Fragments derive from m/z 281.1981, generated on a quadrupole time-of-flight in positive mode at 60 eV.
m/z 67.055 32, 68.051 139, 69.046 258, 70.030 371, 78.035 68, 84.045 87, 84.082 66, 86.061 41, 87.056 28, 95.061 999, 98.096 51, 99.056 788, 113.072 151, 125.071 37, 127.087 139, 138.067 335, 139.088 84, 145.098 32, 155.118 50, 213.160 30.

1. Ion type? [M+H]+
2. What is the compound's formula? C14H24N4O2
3. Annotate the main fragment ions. 138.067 C6H8N3O+; 127.087 C6H11N2O+; 113.072 C5H9N2O+; 99.056 C4H7N2O+; 95.061 C5H7N2+; 70.030 C3H4NO+; 69.046 C3H5N2+; 68.051 C4H6N+
4. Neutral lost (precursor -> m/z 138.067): C8H17NO
5. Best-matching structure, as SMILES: c1ccnn1CCNC(=O)N1CCCOC(C(C)C)C1
6. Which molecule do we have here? 2-(propan-2-yl)-N-[2-(1H-pyrazol-1-yl)ethyl]-1,4-oxazepane-4-carboxamide
